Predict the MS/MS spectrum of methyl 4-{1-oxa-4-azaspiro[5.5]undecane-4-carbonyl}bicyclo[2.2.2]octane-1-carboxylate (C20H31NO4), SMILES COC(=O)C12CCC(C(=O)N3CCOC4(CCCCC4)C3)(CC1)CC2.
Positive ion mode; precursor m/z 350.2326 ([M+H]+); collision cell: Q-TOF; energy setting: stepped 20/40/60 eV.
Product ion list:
strong (>30%): 350.234 [C20H32NO4+] 167.107 [C10H15O2+] 107.086 [C8H11+]
medium (5-30%): 239.128 [C13H19O4+] 135.081 [C9H11O+] 95.086 [C7H11+] 91.055 [C7H7+] 79.054 [C6H7+]
weak (<5%): 256.154 [C13H22NO4+] 125.060 [C7H9O2+] 93.070 [C7H9+] 67.054 [C5H7+]
CCS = 187.0
